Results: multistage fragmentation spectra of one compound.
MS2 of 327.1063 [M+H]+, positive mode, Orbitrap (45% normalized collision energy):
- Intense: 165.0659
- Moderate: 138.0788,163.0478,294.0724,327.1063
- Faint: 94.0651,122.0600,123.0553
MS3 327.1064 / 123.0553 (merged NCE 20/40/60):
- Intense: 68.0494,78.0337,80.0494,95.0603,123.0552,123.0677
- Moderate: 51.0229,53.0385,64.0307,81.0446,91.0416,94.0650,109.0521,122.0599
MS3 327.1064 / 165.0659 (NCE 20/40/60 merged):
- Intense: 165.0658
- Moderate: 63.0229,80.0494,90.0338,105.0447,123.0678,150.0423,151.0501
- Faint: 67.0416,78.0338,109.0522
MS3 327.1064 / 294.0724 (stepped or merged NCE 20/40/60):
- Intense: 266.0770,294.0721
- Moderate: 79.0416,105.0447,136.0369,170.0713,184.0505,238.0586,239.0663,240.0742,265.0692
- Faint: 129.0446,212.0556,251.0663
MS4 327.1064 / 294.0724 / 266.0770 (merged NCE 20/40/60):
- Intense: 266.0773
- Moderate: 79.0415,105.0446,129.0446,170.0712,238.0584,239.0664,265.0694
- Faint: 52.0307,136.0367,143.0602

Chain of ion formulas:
C14H14F3N4O2+, minus C8H7F3N2O gives C6H7N2O+
C14H14F3N4O2+, minus C6H5F3N2 gives C8H9N2O2+
C14H14F3N4O2+, minus CH5O gives C13H9F3N4O+, minus CO gives C12H9F3N4+
- Which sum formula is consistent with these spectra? C14H13F3N4O2
- Enter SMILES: O=C(NCc1ccnc(OC)c1)c1cc(C(F)(F)F)nc(C)n1
- Compound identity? N-[(2-Methoxypyridin-4-yl)methyl]-2-methyl-6-(trifluoromethyl)pyrimidine-4-carboxamide
